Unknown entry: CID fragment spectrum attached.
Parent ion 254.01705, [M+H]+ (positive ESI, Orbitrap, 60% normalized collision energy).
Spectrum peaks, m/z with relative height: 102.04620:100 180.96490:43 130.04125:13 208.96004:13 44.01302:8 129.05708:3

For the [M+H]+ case the neutral comes to 254.01705 - 1.0073 = 253.0098 Da.
The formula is C11H12BrNO (-1.8 ppm, RDBE 6).
Fragment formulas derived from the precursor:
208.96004 C9H6BrO+, loss of dimethylamine or ethylamine (C2H7N)
180.96490 C8H6Br+, loss of C3H7NO
130.04125 C9H6O+, loss of C2H7BrN
129.05708 C9H7N+, loss of C2H6BrO
102.04620 C8H6+, loss of C3H7BrNO
44.01302 CH2NO+, loss of C10H11Br
Here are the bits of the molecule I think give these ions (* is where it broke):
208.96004 *C(=O)C=Cc1cccc(Br)c1
180.96490 *C=Cc1cccc(Br)c1
130.04125 *C(=O)C=Cc1cccc(*)c1
102.04620 *C=Cc1cccc(*)c1
The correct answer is Cinromide, C11H12BrNO, SMILES CCNC(=O)C=Cc1cccc(Br)c1.
What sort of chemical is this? Phenylpropanoids and polyketides > Cinnamic acids and derivatives > Cinnamic acid amides
